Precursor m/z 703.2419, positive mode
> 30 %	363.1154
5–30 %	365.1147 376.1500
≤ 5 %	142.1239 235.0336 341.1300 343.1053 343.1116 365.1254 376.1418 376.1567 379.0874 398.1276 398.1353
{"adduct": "[2M+Na]+", "formula": "C16H21FN2O3S", "smiles": "CS(C)(=O)=NC(=O)c1ccc(NC(=O)C2CCC(F)CC2)cc1", "name": "N-[dimethyl(oxo)-lambda6-sulfanylidene]-4-(4-fluorocyclohexaneamido)benzamide", "instrument": "Bruker timsTOF Pro 2", "collision_energy": "40 eV", "ccs": "268.6"}
